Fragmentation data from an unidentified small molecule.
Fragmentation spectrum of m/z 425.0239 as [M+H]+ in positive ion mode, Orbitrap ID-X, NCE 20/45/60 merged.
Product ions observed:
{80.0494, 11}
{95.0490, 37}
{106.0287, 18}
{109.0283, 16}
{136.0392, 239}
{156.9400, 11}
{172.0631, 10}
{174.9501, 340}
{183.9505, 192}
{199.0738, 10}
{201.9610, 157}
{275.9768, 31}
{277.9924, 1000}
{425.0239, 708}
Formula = C19H13BrN4O3
Smiles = c1(Br)cn2c(Nc3ccc4c(c3)OCO4)c(-c3cccc(O)c3)nc2cn1
Name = 3-{3-[(2H-1,3-BENZODIOXOL-5-YL)AMINO]-6-BROMOIMIDAZO[1,2-A]PYRAZIN-2-YL}PHENOL
